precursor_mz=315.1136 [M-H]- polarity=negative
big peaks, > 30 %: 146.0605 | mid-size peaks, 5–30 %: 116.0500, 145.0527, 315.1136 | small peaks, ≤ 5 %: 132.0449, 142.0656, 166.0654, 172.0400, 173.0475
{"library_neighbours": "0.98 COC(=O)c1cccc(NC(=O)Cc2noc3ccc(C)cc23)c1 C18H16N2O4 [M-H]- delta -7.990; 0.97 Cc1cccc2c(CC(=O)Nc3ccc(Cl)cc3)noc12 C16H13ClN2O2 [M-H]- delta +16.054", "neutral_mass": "316.1212", "formula": "C20H16N2O2", "fragments": "172.0400 C10H6NO2-, 146.0605 C9H8NO-, 145.0527 C9H7NO-, 142.0656 C10H8N-, 132.0449 C8H6NO-, 116.0500 C8H6N-", "smiles": "Cc1ccc2onc(CC(=O)Nc3ccc4ccccc4c3)c2c1", "instrument": "Orbitrap ID-X", "collision_energy": "45% (normalized)"}
